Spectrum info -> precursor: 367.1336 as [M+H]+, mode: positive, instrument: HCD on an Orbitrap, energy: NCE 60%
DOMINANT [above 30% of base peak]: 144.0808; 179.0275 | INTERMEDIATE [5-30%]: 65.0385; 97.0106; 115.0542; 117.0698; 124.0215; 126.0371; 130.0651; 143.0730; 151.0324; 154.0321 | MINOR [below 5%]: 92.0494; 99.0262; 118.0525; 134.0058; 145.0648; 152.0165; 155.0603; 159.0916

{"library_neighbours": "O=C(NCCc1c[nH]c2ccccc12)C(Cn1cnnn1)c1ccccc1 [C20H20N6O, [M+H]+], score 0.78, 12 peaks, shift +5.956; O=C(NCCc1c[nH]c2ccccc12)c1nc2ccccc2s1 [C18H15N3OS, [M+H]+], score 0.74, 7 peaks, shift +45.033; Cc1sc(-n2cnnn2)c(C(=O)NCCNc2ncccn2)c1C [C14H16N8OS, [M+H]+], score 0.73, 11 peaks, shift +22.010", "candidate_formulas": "C18H18N6OS (+0.1 ppm), C19H24Cl2N2O (-0.7 ppm), C12H20ClF5N4O (+4.8 ppm); 54 CHNOPSFCl formulas within 5 ppm", "formula": "C18H18N6OS", "fragments": "154.0321 C7H8NOS+; 144.0808 C10H10N+; 143.0730 C10H9N+; 130.0651 C9H8N+; 126.0371 C6H8NS+", "rdbe": "13", "smiles": "Cc1sc(-n2cnnn2)c(C(=O)NCCc2c[nH]c3ccccc23)c1C"}
